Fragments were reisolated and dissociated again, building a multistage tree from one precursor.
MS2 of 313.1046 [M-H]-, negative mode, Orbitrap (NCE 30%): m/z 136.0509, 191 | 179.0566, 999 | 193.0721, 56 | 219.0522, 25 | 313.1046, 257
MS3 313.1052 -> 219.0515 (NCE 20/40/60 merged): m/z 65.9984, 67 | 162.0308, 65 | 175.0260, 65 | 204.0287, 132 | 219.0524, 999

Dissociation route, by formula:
C14H13N6O3- -(C5H6N2)-> C9H7N4O3-
Q: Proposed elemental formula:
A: C14H14N6O3
Q: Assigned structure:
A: Cn1c(=O)c2c(ncn2CC(=O)Nc2ccncc2)n(C)c1=O
Q: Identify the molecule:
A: 2-(1,3-dimethyl-2,6-dioxo-1,2,3,6-tetrahydro-7H-purin-7-yl)-N-(4-pyridinyl)acetamide
